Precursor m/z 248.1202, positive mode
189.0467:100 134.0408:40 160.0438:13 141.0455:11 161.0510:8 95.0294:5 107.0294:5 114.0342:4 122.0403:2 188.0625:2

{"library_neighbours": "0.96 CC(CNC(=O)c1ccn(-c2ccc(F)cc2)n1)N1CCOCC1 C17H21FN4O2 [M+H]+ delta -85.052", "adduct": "[M+H]+", "neutral_mass": "247.1121", "candidate_formulas": "C10H15F2N3O2 (-1.3 ppm), C5H16ClF2N7 (+2.2 ppm), C13H14FN3O (+3.4 ppm), C13H17N3S (-5.6 ppm); 11 CHNOPSFCl formulas within 10 ppm", "formula": "C13H14FN3O", "precursor_ion": "C13H15FN3O+", "fragments": "189.0467 C10H6FN2O+, 161.0510 C9H6FN2+, 160.0438 C9H5FN2+", "smiles": "CC(C)NC(=O)c1ccn(-c2ccccc2F)n1", "instrument": "Bruker timsTOF Pro 2", "collision_energy": "40 eV", "ccs": "155.7"}
